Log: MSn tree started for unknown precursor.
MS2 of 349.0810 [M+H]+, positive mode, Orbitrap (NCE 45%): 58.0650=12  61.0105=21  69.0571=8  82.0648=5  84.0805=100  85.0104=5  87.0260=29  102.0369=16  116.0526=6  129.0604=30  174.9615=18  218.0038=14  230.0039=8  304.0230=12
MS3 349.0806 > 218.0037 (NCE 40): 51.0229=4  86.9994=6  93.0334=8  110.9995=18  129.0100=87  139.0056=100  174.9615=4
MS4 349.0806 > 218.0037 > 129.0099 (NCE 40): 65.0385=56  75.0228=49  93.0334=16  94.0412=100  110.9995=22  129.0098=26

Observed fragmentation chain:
C14H22ClN2O2S2+ -(C6H13NS)-> C8H9ClNO2S+
formula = C14H21ClN2O2S2
smiles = CN(C)CC1CSCCCN1S(=O)(=O)c1cccc(Cl)c1
